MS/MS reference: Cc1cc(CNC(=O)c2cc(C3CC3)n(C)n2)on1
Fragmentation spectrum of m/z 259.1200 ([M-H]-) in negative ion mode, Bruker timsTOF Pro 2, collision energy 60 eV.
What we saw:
132.0554 <100>  107.0620 <79>  132.0323 <38>  96.0109 <34>  121.0784 <26>  95.0639 <24>  202.0615 <14>  96.0246 <12>  133.0418 <12>  106.0554 <8>  131.0495 <8>  107.0233 <6>  244.1067 <5>  159.0539 <3>
Collision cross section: 168.0
